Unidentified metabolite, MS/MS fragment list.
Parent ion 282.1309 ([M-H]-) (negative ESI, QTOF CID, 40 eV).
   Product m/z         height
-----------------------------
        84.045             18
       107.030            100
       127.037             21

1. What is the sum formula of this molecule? C15H19F2NO2
2. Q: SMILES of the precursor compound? Cc1cc(C(=O)NC2CCCC2(C)CO)c(F)cc1F
